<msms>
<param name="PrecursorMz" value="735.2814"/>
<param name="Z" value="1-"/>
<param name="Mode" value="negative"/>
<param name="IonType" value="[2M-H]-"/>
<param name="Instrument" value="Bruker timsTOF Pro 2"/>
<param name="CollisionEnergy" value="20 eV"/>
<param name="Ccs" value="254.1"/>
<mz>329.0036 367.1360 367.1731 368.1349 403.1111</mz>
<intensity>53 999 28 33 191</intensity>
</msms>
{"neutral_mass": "368.1449", "formula": "C20H18F2N4O", "rdbe": "13"}
